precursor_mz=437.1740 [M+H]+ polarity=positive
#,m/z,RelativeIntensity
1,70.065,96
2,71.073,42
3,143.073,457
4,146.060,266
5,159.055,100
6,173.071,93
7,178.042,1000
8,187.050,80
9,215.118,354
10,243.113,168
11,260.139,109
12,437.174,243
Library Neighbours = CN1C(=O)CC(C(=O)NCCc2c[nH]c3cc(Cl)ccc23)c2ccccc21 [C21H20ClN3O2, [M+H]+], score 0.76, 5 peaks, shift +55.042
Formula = C24H25ClN4O2
Class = Benzodiazines
Smiles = CC(C)Cn1nc(CC(=O)NCCc2c[nH]c3ccc(Cl)cc23)c2ccccc2c1=O
Instrument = Orbitrap ID-X
Collision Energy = merged NCE 20/30/60
